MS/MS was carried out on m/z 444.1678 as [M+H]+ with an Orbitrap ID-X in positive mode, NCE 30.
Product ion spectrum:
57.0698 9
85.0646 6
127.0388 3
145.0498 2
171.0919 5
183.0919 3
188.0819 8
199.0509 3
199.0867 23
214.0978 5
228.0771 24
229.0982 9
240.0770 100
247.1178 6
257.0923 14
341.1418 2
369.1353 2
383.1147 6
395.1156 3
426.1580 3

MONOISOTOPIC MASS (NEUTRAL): 443.1594. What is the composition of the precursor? C24H22N5O4+. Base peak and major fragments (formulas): 240.0770 C13H10N3O2+; 228.0771 C12H10N3O2+; 199.0867 C12H11N2O+. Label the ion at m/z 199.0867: C12H11N2O+. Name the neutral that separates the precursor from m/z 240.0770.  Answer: C11H12N2O2. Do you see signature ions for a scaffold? 57.0698 = butyl cation. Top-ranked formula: C24H21N5O4. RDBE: 17. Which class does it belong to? Organoheterocyclic compounds > Diazanaphthalenes > Benzodiazines. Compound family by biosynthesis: Alkaloids > Anthranilic acid alkaloids. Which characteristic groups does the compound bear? lactam, secondary amine, benzene ring, pyrimidine. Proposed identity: Cottoquinazoline F. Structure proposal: CC1NC2N(C1=O)c1ccccc1C21CC2C(=O)N(C)C(O1)c1nc3ccccc3c(=O)n12. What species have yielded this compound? Aspergillus fischeri.
